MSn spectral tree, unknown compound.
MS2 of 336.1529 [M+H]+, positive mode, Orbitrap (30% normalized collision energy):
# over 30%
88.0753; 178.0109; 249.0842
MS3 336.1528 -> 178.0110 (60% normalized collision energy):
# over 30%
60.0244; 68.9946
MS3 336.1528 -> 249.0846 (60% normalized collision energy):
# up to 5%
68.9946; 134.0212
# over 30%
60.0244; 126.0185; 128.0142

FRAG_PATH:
C14H21F3N3O3+ -(C8H18N2O)-> C6H3F3NO2+
C14H21F3N3O3+ -(C4H9NO)-> C10H12F3N2O2+
1. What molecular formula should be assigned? C14H20F3N3O3
2. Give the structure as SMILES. Cc1noc(C(F)(F)F)c1C(=O)NCC(C)(C)N1CCOCC1
